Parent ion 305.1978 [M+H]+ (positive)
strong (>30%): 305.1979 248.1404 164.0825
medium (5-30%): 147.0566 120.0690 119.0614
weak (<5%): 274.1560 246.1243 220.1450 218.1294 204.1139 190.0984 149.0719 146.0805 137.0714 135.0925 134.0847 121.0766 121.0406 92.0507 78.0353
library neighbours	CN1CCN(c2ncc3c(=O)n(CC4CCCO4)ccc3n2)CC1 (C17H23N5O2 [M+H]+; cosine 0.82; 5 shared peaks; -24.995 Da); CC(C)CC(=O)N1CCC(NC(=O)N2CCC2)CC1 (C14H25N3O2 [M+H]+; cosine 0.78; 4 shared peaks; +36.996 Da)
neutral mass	304.1899
formula	C16H24N4O2
precursor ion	C16H25N4O2+
fragments	274.1560 C15H20N3O2+, 248.1404 C13H18N3O2+, 190.0984 C10H12N3O+, 164.0825 C8H10N3O+, 147.0566 C8H7N2O+, 121.0766 C7H9N2+, 120.0690 C7H8N2+, 119.0614 C7H7N2+
neutral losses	CH5N (methylamine) to 274.1560
name	2-(4-methylpiperazin-1-yl)-N-(oxan-3-yl)pyridine-4-carboxamide
smiles	CN1CCN(c2cc(C(=O)NC3CCCOC3)ccn2)CC1
instrument	Bruker timsTOF Pro 2
collision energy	20/40/60 eV combined
ccs	182.8
